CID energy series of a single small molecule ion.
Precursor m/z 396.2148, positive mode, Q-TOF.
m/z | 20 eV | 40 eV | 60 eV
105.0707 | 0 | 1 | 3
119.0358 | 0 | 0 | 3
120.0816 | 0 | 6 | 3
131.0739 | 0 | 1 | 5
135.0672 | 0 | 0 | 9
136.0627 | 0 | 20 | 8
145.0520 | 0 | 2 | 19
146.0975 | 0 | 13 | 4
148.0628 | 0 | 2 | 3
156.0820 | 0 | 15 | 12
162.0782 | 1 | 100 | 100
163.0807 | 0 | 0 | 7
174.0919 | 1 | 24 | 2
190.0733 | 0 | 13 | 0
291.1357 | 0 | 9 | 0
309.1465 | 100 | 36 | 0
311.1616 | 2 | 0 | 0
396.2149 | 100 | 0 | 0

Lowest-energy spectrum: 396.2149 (C20H26N7O2+) on top. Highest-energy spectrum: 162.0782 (C7H8N5+) on top.
{"adduct": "[M+H]+", "fragments": "309.1465 C16H17N6O+, 190.0733 C8H8N5O+, 174.0919 C11H12NO+, 162.0782 C7H8N5+, 156.0820 C11H10N+, 146.0975 C10H12N+, 145.0520 C7H5N4+, 136.0627 C5H6N5+", "formula": "C20H25N7O2", "smiles": "Cc1ccc(CN2CCOCC2)cc1NC(=O)C(C)n1cnc2c(N)ncnc21", "name": "2-(6-amino-9H-purin-9-yl)-N-{2-methyl-5-[(morpholin-4-yl)methyl]phenyl}propanamide"}
